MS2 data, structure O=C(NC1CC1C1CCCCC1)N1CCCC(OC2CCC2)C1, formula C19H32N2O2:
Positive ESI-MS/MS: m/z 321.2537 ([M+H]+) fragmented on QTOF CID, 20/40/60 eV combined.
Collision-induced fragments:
Ion at 84.081, int. 53 C5H10N+ | Ion at 110.097, int. 14 C7H12N+ | Ion at 128.071, int. 18 C6H10NO2+ | Ion at 138.128, int. 100 C9H16N+ | Ion at 182.118, int. 46 C10H16NO2+ | Ion at 249.197, int. 6 C15H25N2O+ | Ion at 267.208, int. 7 C15H27N2O2+ | Ion at 321.255, int. 44 C19H33N2O2+
